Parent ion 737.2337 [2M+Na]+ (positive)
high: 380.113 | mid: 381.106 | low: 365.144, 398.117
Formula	C20H15N5O2
Precursor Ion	C40H30N10NaO4+
Instrument	Bruker timsTOF Pro 2
Collision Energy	40 eV
Ccs	250.0
